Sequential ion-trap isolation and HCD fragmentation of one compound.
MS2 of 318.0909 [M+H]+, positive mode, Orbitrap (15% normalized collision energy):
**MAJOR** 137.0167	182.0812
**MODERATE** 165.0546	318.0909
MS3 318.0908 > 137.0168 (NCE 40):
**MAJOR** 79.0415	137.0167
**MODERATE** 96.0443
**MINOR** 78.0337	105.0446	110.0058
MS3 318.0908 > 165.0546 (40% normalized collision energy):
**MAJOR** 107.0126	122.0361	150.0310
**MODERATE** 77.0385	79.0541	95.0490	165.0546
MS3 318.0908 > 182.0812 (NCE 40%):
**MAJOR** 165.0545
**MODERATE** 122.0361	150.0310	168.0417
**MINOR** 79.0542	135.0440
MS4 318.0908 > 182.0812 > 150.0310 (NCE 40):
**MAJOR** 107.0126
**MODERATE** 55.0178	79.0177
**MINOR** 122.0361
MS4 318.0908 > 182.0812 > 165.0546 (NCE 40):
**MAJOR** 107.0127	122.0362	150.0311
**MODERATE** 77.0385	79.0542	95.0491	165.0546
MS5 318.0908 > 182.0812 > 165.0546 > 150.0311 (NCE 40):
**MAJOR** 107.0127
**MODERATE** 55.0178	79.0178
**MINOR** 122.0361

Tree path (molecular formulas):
C15H16N3O3S+ -(C9H11NO3)-> C6H5N2S+
C15H16N3O3S+ -(C6H7N3S)-> C9H9O3+
C15H16N3O3S+ -(C6H4N2S)-> C9H12NO3+ -(CH6N)-> C8H6O3+
C15H16N3O3S+ -(C6H4N2S)-> C9H12NO3+ -(H3N)-> C9H9O3+ -(CH3)-> C8H6O3+
Which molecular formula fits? C15H15N3O3S. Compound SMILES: c1cc(OC)c(C(=O)NC(=S)Nc2cccnc2)c(OC)c1.
